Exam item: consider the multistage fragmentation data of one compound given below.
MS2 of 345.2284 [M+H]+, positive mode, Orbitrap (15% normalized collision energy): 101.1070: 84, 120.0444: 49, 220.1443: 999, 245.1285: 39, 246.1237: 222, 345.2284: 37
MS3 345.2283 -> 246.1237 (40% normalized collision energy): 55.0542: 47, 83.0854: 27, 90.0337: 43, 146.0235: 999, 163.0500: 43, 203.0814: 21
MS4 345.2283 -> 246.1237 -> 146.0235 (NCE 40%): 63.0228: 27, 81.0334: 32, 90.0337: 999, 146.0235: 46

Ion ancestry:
C19H29N4O2+ -(C6H13N)-> C13H16N3O2+ -(C5H12N2)-> C8H4NO2+
Formula	C19H28N4O2
Smiles	CN1CCN(C(=O)c2ccccc2NC(=O)NC2CCCCC2)CC1
